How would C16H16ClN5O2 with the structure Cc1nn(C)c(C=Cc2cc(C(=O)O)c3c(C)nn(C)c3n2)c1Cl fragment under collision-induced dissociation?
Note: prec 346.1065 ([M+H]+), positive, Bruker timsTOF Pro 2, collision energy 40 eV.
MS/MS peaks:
strong (>30%): 216.0773 [C11H10N3O2+] 250.1091 [C14H12N5+] 264.1246 [C15H14N5+] 265.1318 [C15H15N5+] 266.1408 [C15H16N5+] 269.1042 310.1302 [C16H16N5O2+] 346.1064 [C16H17ClN5O2+]
medium (5-30%): 223.0984 252.1247 [C14H14N5+] 292.1194 [C16H14N5O+] 300.1014 [C15H15ClN5+]
CCS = 188.3
